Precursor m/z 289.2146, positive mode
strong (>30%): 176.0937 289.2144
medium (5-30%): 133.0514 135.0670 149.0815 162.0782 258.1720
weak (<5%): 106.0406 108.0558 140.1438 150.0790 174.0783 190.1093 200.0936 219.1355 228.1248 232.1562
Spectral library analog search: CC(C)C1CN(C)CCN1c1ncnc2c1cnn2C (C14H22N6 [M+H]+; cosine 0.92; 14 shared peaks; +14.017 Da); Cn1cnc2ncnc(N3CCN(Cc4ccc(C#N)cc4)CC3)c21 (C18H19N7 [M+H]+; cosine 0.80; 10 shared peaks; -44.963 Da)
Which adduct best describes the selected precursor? [M+H]+
Possible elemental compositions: C15H24N6 (+3.7 ppm), C19H28O2 (-5.6 ppm), C12H28N6S (-8.0 ppm), C14H28N2O4 (+8.4 ppm); 8 CHNOPSFCl formulas within 10 ppm
Based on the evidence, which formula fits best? C15H24N6
Elemental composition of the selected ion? C15H25N6+
What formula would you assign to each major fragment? 258.1720 C14H20N5+; 176.0937 C8H10N5+; 162.0782 C7H8N5+; 135.0670 C6H7N4+; 133.0514 C6H5N4+
Inferred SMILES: Cn1cnc2c(N3CCN(C)C(C(C)(C)C)C3)ncnc21
Name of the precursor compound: 6-(3-tert-butyl-4-methylpiperazin-1-yl)-9-methyl-9H-purine
Instrument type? Bruker timsTOF Pro 2
Energy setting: 20/40/60 eV combined
Collision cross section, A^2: 169.4
